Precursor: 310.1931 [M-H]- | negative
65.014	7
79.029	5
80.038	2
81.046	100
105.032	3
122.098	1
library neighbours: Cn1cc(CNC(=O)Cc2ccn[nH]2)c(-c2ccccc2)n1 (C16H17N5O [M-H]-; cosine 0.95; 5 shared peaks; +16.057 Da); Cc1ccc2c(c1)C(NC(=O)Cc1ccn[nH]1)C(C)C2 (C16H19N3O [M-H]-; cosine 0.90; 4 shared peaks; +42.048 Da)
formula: C19H25N3O
precursor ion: C19H24N3O-
smiles: O=C(Cc1ccn[nH]1)NC(CC1CCCCC1)c1ccccc1
instrument: Bruker timsTOF Pro 2
collision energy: 60 eV
ccs: 182.7
